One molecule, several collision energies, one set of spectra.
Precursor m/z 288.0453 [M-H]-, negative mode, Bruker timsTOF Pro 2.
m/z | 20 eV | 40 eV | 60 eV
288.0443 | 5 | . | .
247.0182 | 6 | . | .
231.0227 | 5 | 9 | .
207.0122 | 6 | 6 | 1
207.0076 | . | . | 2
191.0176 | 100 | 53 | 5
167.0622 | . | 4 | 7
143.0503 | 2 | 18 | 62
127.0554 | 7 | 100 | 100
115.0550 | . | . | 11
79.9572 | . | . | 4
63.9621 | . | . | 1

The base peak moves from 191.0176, C10H7O2S-, at the lowest energy to 127.0554, C10H7-, at the highest.
1. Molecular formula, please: C13H11N3O3S
2. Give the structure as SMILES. Cc1nonc1NS(=O)(=O)c1ccc2ccccc2c1
3. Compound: N-(4-methyl-1,2,5-oxadiazol-3-yl)naphthalene-2-sulfonamide
